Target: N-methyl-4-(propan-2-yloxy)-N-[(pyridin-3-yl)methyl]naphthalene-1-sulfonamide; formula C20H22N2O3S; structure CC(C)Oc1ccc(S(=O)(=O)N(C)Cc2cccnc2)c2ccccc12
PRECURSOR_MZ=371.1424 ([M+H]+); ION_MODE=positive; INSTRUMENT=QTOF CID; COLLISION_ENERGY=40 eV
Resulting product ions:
79.0419/25%(C5H5N+) 93.0576/56%(C6H7N+) 94.0653/40%(C6H8N+) 107.0607/94%(C6H7N2+) 121.0766/100%(C7H9N2+) 122.0842/73%(C7H10N2+) 159.0447/18% 329.0960/36%(C17H17N2O3S+)
